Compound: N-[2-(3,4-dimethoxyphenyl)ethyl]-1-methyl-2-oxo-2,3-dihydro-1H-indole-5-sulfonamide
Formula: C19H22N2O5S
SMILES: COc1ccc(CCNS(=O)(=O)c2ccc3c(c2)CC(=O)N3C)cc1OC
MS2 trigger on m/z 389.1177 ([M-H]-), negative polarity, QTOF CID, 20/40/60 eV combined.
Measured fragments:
389.1184 999
374.0939 23
253.0664 57
251.0497 31
239.0502 75
237.0336 24
225.0344 96
224.0285 33
222.0225 26
210.0223 51
209.0157 68
160.0652 28
159.0689 47
145.0536 614
137.0607 47
122.0376 61
121.0297 28
Ion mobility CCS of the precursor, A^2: 187.2
